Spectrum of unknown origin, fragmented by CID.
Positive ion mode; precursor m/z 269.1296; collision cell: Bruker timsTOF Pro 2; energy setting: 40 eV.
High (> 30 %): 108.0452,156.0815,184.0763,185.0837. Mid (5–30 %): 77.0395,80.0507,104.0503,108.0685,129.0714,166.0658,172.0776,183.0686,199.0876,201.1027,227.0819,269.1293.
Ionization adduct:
[M+H]+
Identify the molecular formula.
C16H16N2O2
Groups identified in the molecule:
amide, benzene ring, pyridine
Propose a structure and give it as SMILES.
N(Cc1ccc(Oc2ccccc2)nc1)C(=O)C1CC1
